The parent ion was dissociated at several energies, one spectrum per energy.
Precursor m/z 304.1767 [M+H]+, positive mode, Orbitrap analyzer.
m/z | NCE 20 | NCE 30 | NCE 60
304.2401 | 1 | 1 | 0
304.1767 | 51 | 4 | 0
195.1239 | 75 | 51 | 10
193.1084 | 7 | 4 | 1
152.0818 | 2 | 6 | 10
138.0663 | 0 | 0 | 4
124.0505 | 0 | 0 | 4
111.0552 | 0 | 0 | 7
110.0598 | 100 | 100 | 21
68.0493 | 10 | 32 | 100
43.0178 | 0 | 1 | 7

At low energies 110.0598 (C6H8NO+) dominates the spectrum; 68.0493 (C4H6N+) does so at high energies.
- Key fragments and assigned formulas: 195.1239 C9H15N4O+, 110.0598 C6H8NO+, 68.0493 C4H6N+
- Candidate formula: C15H21N5O2
- Predicted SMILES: COc1cc(N2CCN(Cc3c(C)noc3C)CC2)ncn1
